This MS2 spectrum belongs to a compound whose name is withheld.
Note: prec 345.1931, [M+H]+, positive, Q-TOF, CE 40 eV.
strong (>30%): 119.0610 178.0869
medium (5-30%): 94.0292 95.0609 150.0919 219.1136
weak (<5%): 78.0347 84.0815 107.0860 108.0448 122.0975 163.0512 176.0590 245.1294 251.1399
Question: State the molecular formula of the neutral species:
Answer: C18H24N4O3
Question: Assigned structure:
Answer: COC1CC(c2ncc[nH]2)N(C(=O)c2cc(O)nc(CC(C)C)c2)C1
